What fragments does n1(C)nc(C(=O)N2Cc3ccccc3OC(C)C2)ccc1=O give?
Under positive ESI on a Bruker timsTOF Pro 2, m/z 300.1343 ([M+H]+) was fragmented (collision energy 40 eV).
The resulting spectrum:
Strong (> 30 %)	107.0494 [C7H7O+], 137.0350 [C6H5N2O2+]
Medium (5–30 %)	77.0385 [C6H5+], 79.0539 [C6H7+], 95.0132 [C5H3O2+], 105.0703 [C8H9+], 109.0287, 111.0549 [C5H7N2O+], 142.0240, 147.0810 [C10H11O+], 162.0917 [C10H12NO+], 194.0922 [C9H12N3O2+]
Weak (≤ 5 %)	84.0440 [C4H6NO+], 91.0543 [C7H7+], 109.0400 [C5H5N2O+], 119.0855 [C9H11+], 139.0506 [C6H7N2O2+]
CCS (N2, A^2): 170.0
